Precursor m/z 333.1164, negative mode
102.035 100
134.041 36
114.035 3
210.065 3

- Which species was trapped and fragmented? [M-H]-
- Which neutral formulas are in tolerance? C19H15FN4O (+2.1 ppm), C11H19FN6O3S (+4.0 ppm), C8H21ClF2N8S (-8.9 ppm); 68 CHNOPSFCl formulas within 10 ppm
- Based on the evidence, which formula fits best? C19H15FN4O
- What's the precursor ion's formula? C19H14FN4O-
- Major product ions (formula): 210.065 C12H8N3O-, 114.035 C8H4N-, 102.035 C7H4N-
- Predicted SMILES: N#Cc1ccc(C(=O)NCCc2ccn(-c3ccc(F)cc3)n2)cc1
- Which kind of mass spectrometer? Bruker timsTOF Pro 2
- Which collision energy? 40 eV
- Collision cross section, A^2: 188.0
